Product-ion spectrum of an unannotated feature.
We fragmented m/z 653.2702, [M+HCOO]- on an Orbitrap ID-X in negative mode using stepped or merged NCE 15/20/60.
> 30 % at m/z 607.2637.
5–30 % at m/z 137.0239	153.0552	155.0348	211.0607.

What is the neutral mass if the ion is [M+HCOO]-? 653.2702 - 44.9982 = 608.2720 Da.
How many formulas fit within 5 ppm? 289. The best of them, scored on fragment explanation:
C30H37F5N6S -0.1 ppm, 100%
C28H40F4N2O8 -0.1 ppm, 100%
C33H40N2O9 -2.3 ppm, 100%
Result: C33H40N2O9 (-2.3 ppm, RDBE 15). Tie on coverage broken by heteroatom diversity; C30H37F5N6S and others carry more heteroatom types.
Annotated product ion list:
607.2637 C33H39N2O9-, loss of formic acid from the adduct (CH2O2)
211.0607 C10H11O5-, loss of C24H30N2O6
155.0348 C7H7O4-, loss of C27H34N2O7
153.0552 C8H9O3-, loss of C26H32N2O8
Structural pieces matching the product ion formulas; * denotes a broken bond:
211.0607 *OC(=O)c1cc(OC)c(OC)c(OC)c1
The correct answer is reserpine, C33H40N2O9, SMILES COC(=O)C1C2CC3c4[nH]c5cc(OC)ccc5c4CCN3CC2CC(OC(=O)c2cc(OC)c(OC)c(OC)c2)C1OC.
How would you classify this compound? Alkaloids and derivatives > Yohimbine alkaloids
